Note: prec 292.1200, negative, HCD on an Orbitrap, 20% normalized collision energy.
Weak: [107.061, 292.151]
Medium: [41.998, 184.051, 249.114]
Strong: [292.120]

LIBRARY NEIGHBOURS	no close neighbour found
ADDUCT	[M-H]-
FORMULA	C16H15N5O
FRAGMENTS	184.051 C10H6N3O-, 41.998 CNO-
DIAGNOSTIC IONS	41.998 = cyanate
GROUPS	amide; benzene ring; pyrazole
SMILES	c1(-c2cccc(NC(=O)c3n[nH]c4c3CCC4)c2)ccn[nH]1
